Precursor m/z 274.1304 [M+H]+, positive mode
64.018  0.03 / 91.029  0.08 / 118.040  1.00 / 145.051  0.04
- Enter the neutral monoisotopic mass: 273.1226
- Formulas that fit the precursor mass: C13H15N5O2 (+2.0 ppm), C11H20N3O3P (-4.0 ppm), C8H15F4N5O (+6.8 ppm); 17 CHNOPSFCl formulas within 10 ppm
- Top-ranked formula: C13H15N5O2
- Assign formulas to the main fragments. 145.051 C7H5N4+, 118.040 C6H4N3+, 91.029 C5H3N2+, 64.018 C4H2N+
- Proposed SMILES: CC1NC(=O)CCC1NC(=O)c1ccc2nc[nH]c2n1
- Instrument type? Bruker timsTOF Pro 2
- Energy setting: 60 eV
- Collision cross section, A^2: 168.7
